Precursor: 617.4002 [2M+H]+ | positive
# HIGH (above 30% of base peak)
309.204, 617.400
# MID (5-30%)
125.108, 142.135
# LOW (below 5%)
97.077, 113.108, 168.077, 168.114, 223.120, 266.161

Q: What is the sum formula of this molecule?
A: C14H24N6O2
Q: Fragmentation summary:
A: 309.204 C14H25N6O2+; 142.135 C7H16N3+; 125.108 C7H13N2+
Q: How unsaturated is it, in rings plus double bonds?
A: 6
Q: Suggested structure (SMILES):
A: COCCn1cc(NC(=O)NCC2CN3CCN2CC3)cn1
Q: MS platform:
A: Bruker timsTOF Pro 2
Q: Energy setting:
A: stepped 20/40/60 eV
Q: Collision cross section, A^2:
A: 232.6
